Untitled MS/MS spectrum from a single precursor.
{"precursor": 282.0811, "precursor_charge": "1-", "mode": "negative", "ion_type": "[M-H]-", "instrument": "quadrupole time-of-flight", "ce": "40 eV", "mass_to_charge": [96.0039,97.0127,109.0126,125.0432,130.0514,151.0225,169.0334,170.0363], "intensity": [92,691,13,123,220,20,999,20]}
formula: C13H17NO4S
smiles: O=C(O)C1COCCN1C(=O)CCCc1cccs1
